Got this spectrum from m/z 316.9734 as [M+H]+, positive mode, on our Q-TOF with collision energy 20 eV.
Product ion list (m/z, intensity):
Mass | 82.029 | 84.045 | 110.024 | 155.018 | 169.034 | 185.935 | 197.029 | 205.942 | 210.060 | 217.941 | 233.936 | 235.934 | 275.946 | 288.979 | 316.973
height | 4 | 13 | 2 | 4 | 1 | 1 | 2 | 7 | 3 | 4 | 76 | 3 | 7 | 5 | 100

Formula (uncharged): C11H7BrF2N2O2. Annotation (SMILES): n1oc(C(=O)Nc2cc(F)cc(F)c2Br)cc1C.
